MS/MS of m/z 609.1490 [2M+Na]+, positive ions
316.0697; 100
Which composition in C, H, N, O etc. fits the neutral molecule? C16H11N3O3. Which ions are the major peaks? 316.0697 C16H11N3NaO3+. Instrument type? Bruker timsTOF Pro 2. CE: 40 eV. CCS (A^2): 242.8.
